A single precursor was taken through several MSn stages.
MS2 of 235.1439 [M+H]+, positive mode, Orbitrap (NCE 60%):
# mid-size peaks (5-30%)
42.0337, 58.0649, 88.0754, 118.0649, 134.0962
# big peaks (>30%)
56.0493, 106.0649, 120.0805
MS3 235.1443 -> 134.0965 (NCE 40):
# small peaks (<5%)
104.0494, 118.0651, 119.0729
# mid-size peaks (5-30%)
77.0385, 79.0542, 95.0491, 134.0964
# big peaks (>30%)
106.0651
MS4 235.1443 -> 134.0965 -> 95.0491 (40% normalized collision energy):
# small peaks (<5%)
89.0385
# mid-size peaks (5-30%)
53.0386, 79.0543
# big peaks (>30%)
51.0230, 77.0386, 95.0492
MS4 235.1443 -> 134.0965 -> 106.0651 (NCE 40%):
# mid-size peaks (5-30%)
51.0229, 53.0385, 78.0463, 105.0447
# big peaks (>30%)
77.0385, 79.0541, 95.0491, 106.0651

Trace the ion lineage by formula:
C13H19N2O2+ -(C4H7NO2)-> C9H12N+ -(C2H4)-> C7H8N+
1. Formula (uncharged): C13H18N2O2
2. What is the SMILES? O=C(O)CN1CCCN(c2ccccc2)CC1
